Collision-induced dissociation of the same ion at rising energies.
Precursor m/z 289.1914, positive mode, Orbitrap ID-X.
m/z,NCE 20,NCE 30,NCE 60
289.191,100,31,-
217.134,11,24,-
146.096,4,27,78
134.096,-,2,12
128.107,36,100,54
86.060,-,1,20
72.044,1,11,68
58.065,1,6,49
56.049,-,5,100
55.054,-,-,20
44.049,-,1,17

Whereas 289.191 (C17H25N2O2+) is the most intense fragment under gentle conditions, 56.049 (C3H6N+) prevails under harsh ones.
Precursor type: [M+H]+
Major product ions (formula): 217.134 C13H17N2O+, 146.096 C10H12N+, 134.096 C9H12N+, 128.107 C7H14NO+, 86.060 C4H8NO+, 72.044 C3H6NO+, 58.065 C3H8N+, 56.049 C3H6N+
Predicted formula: C17H24N2O2
What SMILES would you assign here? CC1(C)COCCN1CC(=O)Nc1ccc2c(c1)CCC2
